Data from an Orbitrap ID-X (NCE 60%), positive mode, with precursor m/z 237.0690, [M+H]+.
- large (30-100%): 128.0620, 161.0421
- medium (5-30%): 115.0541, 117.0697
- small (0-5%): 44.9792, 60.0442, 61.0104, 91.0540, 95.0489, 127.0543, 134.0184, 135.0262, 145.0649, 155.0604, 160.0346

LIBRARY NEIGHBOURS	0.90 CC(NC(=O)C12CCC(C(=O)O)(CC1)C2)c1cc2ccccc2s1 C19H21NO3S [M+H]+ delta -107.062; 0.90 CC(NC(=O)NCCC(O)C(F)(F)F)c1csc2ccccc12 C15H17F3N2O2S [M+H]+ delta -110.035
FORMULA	C11H12N2O2S
RDBE	7
CLASS	Benzothiophenes / 1-benzothiophenes
SMILES	CC(c1cc2ccccc2s1)N(O)C(N)=O
NAME	Zileuton
